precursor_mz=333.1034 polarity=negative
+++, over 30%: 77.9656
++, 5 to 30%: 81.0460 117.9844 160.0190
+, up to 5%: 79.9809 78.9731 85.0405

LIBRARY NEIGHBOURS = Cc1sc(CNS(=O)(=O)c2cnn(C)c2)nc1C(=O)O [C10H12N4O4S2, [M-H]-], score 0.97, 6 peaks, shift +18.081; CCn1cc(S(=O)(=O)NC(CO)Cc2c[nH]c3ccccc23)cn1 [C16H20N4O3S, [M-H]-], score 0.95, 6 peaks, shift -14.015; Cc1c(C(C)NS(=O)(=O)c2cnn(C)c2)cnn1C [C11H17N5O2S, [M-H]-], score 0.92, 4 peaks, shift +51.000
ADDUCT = [M-H]-
CANDIDATE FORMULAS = C15H18N4O3S (+2.1 ppm), C13H20FN2O5P (+3.9 ppm), C12H22ClF3N2OS (+4.0 ppm); 78 CHNOPSFCl formulas within 10 ppm
FORMULA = C15H18N4O3S
SMILES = Cn1cc(S(=O)(=O)NC(CO)Cc2c[nH]c3ccccc23)cn1
INSTRUMENT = Bruker timsTOF Pro 2
COLLISION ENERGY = 60 eV
CCS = 166.7
